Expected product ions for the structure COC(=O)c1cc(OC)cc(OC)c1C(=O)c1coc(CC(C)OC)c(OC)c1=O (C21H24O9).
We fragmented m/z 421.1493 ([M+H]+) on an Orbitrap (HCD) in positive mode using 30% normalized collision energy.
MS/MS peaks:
> 30 % at m/z 59.0492 / 243.0867.
5–30 % at m/z 167.0343 / 193.0499 / 225.0763 / 303.0870 / 331.0817 / 389.1234.
